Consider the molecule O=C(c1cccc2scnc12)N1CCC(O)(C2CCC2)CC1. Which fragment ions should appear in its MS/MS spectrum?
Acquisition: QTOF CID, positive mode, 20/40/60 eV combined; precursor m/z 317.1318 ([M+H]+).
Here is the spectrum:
[162.001,999] "C8H4NOS+"
[134.007,410] "C7H4NS+"
[299.122,254] "C17H19N2OS+"
[191.028,191] "C9H7N2OS+"
[179.028,138] "C8H7N2OS+"
[93.071,45] "C7H9+"
[79.055,42] "C6H7+"
[106.997,31]
[121.102,30] "C9H13+"
[77.040,25] "C6H5+"
Collision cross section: 259.3
